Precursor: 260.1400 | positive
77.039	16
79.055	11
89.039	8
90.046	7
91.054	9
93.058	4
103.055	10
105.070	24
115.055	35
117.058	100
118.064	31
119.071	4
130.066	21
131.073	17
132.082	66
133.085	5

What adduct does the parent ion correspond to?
[M+H]+
Formula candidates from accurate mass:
C7H17N9S (-0.2 ppm), C9H20F3N3S (-1.1 ppm), C11H18FN3O3 (-1.9 ppm), C14H17N3O2 (+2.5 ppm), C13H22ClNO2 (-4.6 ppm); 12 CHNOPSFCl formulas within 10 ppm
MolecularFormula:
C14H17N3O2
Annotate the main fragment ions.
132.082 C9H10N+, 117.058 C8H7N+, 115.055 C9H7+
Are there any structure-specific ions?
91.054 = benzyl/tropylium; 77.039 = phenyl
What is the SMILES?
C1CN(C(=O)CN2CCc3ccccc32)CC(=O)N1
Instrument:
Bruker timsTOF Pro 2
Collision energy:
60 eV
Collision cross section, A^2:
163.1
